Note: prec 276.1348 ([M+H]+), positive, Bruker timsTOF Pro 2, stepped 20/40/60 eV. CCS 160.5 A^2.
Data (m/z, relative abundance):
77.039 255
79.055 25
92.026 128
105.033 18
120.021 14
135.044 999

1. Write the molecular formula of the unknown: C14H17N3O3
2. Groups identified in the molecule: amide, methoxy, benzene ring
3. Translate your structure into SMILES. COc1ccccc1C(=O)NC(C)(C)c1nc(C)no1
